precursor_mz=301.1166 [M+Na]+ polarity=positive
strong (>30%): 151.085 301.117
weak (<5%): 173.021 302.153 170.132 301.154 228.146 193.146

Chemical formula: C14H18N2O4. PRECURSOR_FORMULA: C14H18N2NaO4+. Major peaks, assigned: 173.021 C8H6NaO3+, 151.085 C6H12N2NaO+. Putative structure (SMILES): C(=O)(c1cc(OC)ccc1O)N1CCCC1C(=O)NC. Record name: 1-(2-hydroxy-5-methoxybenzoyl)-N-methylpyrrolidine-2-carboxamide. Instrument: Bruker timsTOF Pro 2. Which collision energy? 20 eV. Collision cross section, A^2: 233.5.
